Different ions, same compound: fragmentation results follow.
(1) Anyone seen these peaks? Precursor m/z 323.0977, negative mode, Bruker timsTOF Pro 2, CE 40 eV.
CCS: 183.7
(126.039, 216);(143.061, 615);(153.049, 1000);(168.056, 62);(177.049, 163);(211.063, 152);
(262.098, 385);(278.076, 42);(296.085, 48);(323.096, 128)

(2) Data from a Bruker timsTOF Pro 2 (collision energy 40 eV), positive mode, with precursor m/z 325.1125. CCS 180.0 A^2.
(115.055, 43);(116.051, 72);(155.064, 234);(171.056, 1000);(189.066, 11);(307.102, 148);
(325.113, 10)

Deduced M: 324.1050 from 323.0977 as [M-H]-; 324.1052 from 325.1125 as [M+H]+.
- What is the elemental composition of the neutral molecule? C17H16N4OS
- Peak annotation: from the [M+H]+ precursor, 307.102 C17H15N4S+, 171.056 C10H7N2O+, 155.064 C7H11N2S+
- Top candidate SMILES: O=C(Nc1nc2c(s1)CCCC2)c1cc(-c2ccccc2)[nH]n1
- Which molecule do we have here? 5-phenyl-N-(4,5,6,7-tetrahydro-1,3-benzothiazol-2-yl)-1H-pyrazole-3-carboxamide
